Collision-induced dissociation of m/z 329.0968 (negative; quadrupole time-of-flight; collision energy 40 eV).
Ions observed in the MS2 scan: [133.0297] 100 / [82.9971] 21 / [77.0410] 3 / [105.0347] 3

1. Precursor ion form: [M-H]-
2. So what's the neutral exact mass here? 330.1038
3. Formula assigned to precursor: C17H17N2O3S-
4. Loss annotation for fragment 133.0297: C9H12N2OS
5. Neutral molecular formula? C17H18N2O3S
6. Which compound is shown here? 2-(2-hydroxyphenyl)-1-[4-(thiophene-3-carbonyl)piperazin-1-yl]ethan-1-one
7. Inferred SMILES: N1(C(=O)c2ccsc2)CCN(C(=O)Cc2ccccc2O)CC1
